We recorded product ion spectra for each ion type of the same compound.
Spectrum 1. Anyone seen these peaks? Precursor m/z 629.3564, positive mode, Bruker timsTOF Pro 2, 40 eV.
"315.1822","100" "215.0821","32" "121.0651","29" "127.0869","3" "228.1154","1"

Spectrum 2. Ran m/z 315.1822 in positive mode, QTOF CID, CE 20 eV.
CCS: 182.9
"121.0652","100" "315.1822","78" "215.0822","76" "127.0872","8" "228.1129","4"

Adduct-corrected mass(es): 314.1746 from 629.3564 as [2M+H]+, 314.1749 from 315.1822 as [M+H]+.
{"formula": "C17H22N4O2", "fragments": "from the [M+H]+ precursor, 228.1129 C13H14N3O+, 215.0822 C12H11N2O2+, 127.0872 C6H11N2O+, 121.0652 C8H9O+", "smiles": "COc1ccc(Cn2cc(C(=O)N3CCC(CN)C3)cn2)cc1"}
